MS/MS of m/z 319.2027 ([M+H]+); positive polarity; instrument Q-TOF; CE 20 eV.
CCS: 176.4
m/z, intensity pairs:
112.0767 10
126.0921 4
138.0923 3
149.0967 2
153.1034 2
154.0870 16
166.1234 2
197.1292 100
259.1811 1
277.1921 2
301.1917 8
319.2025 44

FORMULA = C18H26N2O3
SMILES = CC(=O)N1CCCC(C(=O)NCCOc2cc(C)cc(C)c2)C1
